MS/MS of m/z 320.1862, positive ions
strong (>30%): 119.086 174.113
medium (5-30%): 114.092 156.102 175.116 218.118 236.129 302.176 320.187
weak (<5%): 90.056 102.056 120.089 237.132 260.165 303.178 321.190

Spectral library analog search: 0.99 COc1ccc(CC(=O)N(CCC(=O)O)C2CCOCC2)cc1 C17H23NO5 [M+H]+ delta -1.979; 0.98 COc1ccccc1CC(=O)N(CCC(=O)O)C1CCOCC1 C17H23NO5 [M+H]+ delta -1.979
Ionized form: [M+H]+
Possible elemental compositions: C18H25NO4 (+1.8 ppm), C15H26FNO5 (-1.8 ppm), C19H26FNS (+6.0 ppm), C8H24ClF2N9 (-6.9 ppm), C15H29NO4S (-8.8 ppm); 20 CHNOPSFCl formulas within 10 ppm
What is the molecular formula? C18H25NO4
MS2 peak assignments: 302.176 C18H24NO3+, 236.129 C13H18NO3+, 218.118 C13H16NO2+, 174.113 C8H16NO3+, 156.102 C8H14NO2+, 119.086 C9H11+, 114.092 C6H12NO+, 90.056 C3H8NO2+
Predicted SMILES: Cc1ccc(C)c(CC(=O)N(CCC(=O)O)C2CCOCC2)c1
Instrument: Bruker timsTOF Pro 2
CE: 20 eV
Collision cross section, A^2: 175.1
